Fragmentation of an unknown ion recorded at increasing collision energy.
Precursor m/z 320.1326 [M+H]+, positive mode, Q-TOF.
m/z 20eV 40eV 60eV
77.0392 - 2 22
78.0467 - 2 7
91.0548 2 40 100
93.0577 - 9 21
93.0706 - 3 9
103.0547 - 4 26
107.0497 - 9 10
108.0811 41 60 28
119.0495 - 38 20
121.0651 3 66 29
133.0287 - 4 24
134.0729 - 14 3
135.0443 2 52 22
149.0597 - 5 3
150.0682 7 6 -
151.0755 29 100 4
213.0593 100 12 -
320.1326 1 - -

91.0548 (C7H7+) becomes the base peak at high energy, while 213.0593 (C10H13O3S+) holds that role at low energy.
FRAGMENTS: 213.0593 C10H13O3S+, 134.0729 C9H10O+, 108.0811 C7H10N+, 107.0497 C7H7O+, 103.0547 C8H7+, 93.0577 C6H7N+, 91.0548 C7H7+, 77.0392 C6H5+
FORMULA: C17H21NO3S
SMILES: COc1cc(C(C)Nc2cccc(C)c2)ccc1S(C)(=O)=O
NAME: N-[1-(4-methanesulfonyl-3-methoxyphenyl)ethyl]-3-methylaniline
